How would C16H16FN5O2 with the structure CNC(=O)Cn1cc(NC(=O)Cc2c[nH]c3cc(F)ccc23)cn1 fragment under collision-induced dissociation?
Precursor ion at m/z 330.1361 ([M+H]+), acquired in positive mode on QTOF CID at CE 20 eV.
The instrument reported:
M/Z: 330.138,155.094,271.100,181.072,148.057,122.035
RA: 100,47,23,22,17,3
CCS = 183.5
